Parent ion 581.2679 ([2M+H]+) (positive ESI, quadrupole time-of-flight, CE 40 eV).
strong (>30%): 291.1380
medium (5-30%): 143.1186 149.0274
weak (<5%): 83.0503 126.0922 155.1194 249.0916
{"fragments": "149.0274 C5H9O3S+, 143.1186 C7H15N2O+", "formula": "C12H22N2O4S", "rdbe": "3", "groups": "lactam, sulfonamide", "name": "N-[5-oxo-1-(propan-2-yl)pyrrolidin-3-yl]-1-(oxolan-3-yl)methanesulfonamide", "smiles": "CC(C)N1CC(NS(=O)(=O)CC2CCOC2)CC1=O"}
